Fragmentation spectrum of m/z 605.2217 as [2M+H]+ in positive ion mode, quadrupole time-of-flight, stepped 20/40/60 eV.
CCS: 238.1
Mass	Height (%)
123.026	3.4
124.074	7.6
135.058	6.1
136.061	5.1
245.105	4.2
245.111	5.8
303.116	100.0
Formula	C16H15FN2O3
Groups	amide; benzene ring; pyridine; aryl fluoride
Name	N-[3-(2-fluorophenyl)oxetan-3-yl]-1-methyl-2-oxo-1,2-dihydropyridine-4-carboxamide
Smiles	Cn1ccc(C(=O)NC2(c3ccccc3F)COC2)cc1=O
